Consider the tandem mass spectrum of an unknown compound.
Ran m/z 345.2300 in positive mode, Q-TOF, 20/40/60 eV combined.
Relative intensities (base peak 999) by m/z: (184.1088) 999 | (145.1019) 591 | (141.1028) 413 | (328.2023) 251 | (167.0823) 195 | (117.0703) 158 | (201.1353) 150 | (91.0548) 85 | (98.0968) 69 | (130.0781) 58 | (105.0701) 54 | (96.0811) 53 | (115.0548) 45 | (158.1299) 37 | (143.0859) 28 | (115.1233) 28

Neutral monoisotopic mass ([M+H]+): 345.2300 - 1.0073 = 344.2227 Da
22 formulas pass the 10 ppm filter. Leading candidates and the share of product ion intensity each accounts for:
C16H29FN4O3 +1.0 ppm, 65%
C12H28N10S +2.4 ppm, 76%
C19H28N4O2 +4.4 ppm, 99%
C16H32N4O2S -5.4 ppm, 64%
On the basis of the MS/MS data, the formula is C19H28N4O2 (+4.4 ppm; 8 rings and double bonds).
Sub-formulas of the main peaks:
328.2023 C19H26N3O2+, loss of ammonia (H3N)
184.1088 C8H14N3O2+, loss of C11H15N
167.0823 C8H11N2O2+, loss of C11H18N2
145.1019 C11H13+, loss of C8H16N4O2
141.1028 C7H13N2O+, loss of C12H16N2O
Structural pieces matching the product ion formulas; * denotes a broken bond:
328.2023 *C(=O)NCC1CCCN(C(=O)NC2CCCCc3ccccc32)C1
184.1088 *C(=O)N1CCCC(CNC(N)=O)C1
167.0823 *C(=O)NCC1CCCN(C(*)=O)C1
145.1019 *C1CCCCc2ccccc21
Match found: C19H28N4O2 / NC(=O)NCC1CCCN(C(=O)NC2CCCCc3ccccc32)C1
